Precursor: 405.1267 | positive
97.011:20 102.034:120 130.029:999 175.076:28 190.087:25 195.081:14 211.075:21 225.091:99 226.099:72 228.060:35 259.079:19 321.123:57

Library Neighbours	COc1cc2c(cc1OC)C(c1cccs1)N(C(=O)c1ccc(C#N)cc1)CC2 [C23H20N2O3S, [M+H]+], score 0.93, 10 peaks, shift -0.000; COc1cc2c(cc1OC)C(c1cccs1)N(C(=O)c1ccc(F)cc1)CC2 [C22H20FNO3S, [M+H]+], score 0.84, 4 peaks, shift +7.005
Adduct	[M+H]+
Neutral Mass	404.1195
Candidate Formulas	C23H20N2O3S (-0.1 ppm), C13H21N6O7P (-3.7 ppm), C18H18F2N6OS (-9.1 ppm); 192 CHNOPSFCl formulas within 10 ppm
Formula	C23H20N2O3S
Smiles	COc1cc2c(cc1OC)C(c1cccs1)N(C(=O)c1cccc(C#N)c1)CC2
Instrument	Bruker timsTOF Pro 2
Collision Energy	40 eV
Ccs	199.0
